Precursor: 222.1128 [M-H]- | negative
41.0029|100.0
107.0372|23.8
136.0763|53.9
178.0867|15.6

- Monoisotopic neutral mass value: 223.1208
- Composition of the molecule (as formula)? C12H17NO3
- For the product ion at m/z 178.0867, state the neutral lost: C2H4O
- What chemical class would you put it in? Benzene and substituted derivatives / Anilides
- Tentative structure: CCOc1ccc(NC(=O)CC(C)O)cc1
- Name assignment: Bucetin
- Instrument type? Orbitrap ID-X
- CE: NCE 20%
